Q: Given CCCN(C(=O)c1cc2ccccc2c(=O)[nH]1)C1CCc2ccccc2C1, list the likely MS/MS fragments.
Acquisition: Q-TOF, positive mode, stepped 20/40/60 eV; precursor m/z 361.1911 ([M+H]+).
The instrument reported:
231.1134 [1000](C13H15N2O2+) 131.0860 [890](C10H11+) 144.0449 [832](C9H6NO+) 91.0547 [405](C7H7+) 172.0398 [355](C10H6NO2+) 89.0390 [162](C7H5+) 171.0557 [106](C10H7N2O+) 116.0625 [84](C9H8+) 129.0704 [77](C10H9+) 361.1909 [75](C23H25N2O2+) 213.1027 [46](C13H13N2O+) 117.0341 [45]
